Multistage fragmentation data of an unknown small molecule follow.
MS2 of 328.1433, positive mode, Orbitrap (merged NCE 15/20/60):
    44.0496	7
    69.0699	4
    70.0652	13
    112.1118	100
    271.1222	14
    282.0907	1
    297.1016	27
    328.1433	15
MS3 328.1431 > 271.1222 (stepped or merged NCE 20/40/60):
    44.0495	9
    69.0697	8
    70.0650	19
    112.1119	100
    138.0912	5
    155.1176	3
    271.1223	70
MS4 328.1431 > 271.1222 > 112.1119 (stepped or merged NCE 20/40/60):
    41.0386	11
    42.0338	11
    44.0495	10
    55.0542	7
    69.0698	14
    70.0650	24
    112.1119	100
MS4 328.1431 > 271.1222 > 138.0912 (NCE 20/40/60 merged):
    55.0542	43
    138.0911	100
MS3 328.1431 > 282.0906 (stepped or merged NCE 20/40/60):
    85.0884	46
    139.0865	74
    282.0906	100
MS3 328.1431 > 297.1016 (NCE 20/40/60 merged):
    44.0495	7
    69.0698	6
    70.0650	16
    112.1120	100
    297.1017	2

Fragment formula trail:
C13H22N5O3S+ -(C2H3NO)-> C11H19N4O2S+ -(C4H5N3O2S)-> C7H14N+
C13H22N5O3S+ -(CH6N2)-> C12H16N3O3S+
C13H22N5O3S+ -(CH5N)-> C12H17N4O3S+
Give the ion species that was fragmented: [M+H]+. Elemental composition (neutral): C13H21N5O3S. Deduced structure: CNC(=O)NC(=O)CSc1nnc(CN2CCC(C)CC2)o1.
